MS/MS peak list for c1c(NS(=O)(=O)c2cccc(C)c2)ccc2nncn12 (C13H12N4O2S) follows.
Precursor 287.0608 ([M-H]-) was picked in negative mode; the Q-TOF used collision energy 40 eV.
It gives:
287.0613 12
223.0990 12
196.0880 22
181.0773 9
167.0738 8
155.0171 30
133.0516 100
132.0436 100
131.0359 27
119.0358 46
107.0496 21
91.0550 8
